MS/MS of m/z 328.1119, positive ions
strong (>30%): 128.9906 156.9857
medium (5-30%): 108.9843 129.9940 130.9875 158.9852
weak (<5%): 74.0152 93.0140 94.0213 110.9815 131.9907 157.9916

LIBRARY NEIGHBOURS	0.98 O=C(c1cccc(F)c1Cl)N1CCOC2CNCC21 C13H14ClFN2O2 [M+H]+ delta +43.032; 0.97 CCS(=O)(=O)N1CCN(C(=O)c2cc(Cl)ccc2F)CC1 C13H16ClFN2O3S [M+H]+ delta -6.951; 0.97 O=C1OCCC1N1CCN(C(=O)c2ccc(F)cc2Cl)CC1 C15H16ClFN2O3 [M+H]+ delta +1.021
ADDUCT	[M+H]+
NEUTRAL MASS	327.1037
CANDIDATE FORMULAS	C16H19ClFNO3 (+2.7 ppm), C11H19ClF5NO2 (+6.7 ppm), C14H19Cl2N5 (+8.8 ppm), C14H21N3O2S2 (-8.9 ppm); 56 CHNOPSFCl formulas within 10 ppm
FORMULA	C16H19ClFNO3
FRAGMENTS	156.9857 C7H3ClFO+, 128.9906 C6H3ClF+, 108.9843 C6H2Cl+, 74.0152 C6H2+
RDBE	7
SMILES	CCOC(=O)CC1CCN(C(=O)c2ccc(F)c(Cl)c2)CC1
NAME	ethyl 2-[1-(3-chloro-4-fluorobenzoyl)piperidin-4-yl]acetate
INSTRUMENT	Bruker timsTOF Pro 2
COLLISION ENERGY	60 eV
CCS	179.1
